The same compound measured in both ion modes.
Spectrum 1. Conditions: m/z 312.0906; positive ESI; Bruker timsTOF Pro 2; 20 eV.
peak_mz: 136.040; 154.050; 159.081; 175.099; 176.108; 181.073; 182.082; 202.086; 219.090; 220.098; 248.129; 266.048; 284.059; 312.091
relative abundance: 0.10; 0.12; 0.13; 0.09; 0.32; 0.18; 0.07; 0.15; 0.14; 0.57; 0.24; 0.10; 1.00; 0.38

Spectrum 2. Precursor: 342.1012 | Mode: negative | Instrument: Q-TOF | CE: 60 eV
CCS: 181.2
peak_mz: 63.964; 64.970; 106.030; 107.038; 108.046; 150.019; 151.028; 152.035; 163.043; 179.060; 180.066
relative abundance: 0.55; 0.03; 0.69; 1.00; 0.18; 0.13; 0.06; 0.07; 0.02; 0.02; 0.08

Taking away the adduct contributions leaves 343.1095 from 312.0906 as [M+H-CH3OH]+; 343.1085 from 342.1012 as [M-H]-.
Formula	C15H21NO6S
Fragments	from the [M+H-CH3OH]+ precursor, 284.059 C12H14NO5S+, 266.048 C12H12NO4S+, 181.073 C9H11NO3+, 154.050 C7H8NO3+, 136.040 C7H6NO2+
Name	ethyl 3-hydroxy-4-[(1-methoxycyclobutyl)methanesulfonamido]benzoate
Smiles	c1(C(=O)OCC)ccc(NS(=O)(=O)CC2(OC)CCC2)c(O)c1
